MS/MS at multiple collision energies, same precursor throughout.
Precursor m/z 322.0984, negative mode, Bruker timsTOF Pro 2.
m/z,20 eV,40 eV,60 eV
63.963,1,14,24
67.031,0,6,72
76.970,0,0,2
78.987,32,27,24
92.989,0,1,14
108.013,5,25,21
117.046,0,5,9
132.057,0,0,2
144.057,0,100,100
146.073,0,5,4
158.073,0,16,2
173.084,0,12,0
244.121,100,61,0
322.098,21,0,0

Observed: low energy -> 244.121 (C12H14N5O-) base peak; high energy -> 144.057 (C8H6N3-) base peak.
Q: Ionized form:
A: [M-H]-
Q: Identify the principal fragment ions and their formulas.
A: 244.121 C12H14N5O-; 173.084 C9H9N4-; 158.073 C9H8N3-; 144.057 C8H6N3-; 108.013 C2H6NO2S-; 92.989 CH3NO2S-; 78.987 CH3O2S-; 67.031 C3H3N2-
Q: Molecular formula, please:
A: C13H17N5O3S
Q: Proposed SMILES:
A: CN(CC(=O)NCc1ccnc(-n2cccn2)c1)S(C)(=O)=O
